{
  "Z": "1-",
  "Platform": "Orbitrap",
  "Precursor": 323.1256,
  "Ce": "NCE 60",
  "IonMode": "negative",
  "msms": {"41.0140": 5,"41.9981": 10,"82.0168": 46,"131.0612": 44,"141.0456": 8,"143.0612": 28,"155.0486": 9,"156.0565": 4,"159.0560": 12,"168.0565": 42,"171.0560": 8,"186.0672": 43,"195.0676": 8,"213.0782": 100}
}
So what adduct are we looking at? [M-H]-. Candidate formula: C16H16N6O2. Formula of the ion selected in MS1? C16H15N6O2-. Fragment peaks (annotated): 213.0782 C11H9N4O-; 186.0672 C10H8N3O-; 171.0560 C10H7N2O-; 168.0565 C10H6N3-; 159.0560 C9H7N2O-; 155.0486 C9H5N3-; 143.0612 C9H7N2-; 131.0612 C8H7N2-. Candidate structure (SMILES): Cc1noc(CCN2CC(O)=C(c3nc4ccccc4[nH]3)C2=N)n1.
